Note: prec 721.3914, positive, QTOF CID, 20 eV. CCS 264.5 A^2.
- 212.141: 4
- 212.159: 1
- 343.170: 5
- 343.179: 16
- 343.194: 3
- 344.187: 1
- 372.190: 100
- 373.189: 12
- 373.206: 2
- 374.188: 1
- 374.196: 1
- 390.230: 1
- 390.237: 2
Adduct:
[2M+Na]+
Which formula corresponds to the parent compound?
C18H27N3O4
Parent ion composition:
C36H54N6NaO8+
Give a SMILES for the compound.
CCCc1c(C(=O)N2CCCN(C(C)=O)CC2)[nH]c(C)c1C(=O)OC
